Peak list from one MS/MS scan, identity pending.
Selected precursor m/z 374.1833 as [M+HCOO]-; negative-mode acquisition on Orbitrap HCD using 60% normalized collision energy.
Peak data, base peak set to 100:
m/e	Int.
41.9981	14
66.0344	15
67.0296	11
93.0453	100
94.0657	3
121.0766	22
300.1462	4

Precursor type [M+HCOO]-; M(neutral) = 374.1833 - 44.9982 = 329.1851 Da.
Of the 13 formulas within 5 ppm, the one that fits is C17H23N5O2 (-0.2 ppm, RDBE 9).
Top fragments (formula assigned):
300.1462 C15H18N5O2-, loss of C3H6O2
121.0766 C7H9N2-, loss of C11H15N3O4
94.0657 C6H8N-, loss of C12H16N4O4
93.0453 C5H5N2-, loss of C13H19N3O4
67.0296 C3H3N2-, loss of C15H21N3O4
66.0344 C4H4N-, loss of C14H20N4O4
41.9981 CNO-, loss of C17H24N4O3; cyanate
Proposed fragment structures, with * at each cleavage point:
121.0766 *c1[nH]ncc1C1CCC1
93.0453 *C(*)Cn1cccn1
67.0296 *n1cccn1
The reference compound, O=C(NC1CC(Cn2cccn2)CC1O)c1[nH]ncc1C1CCC1, has the formula C17H23N5O2.
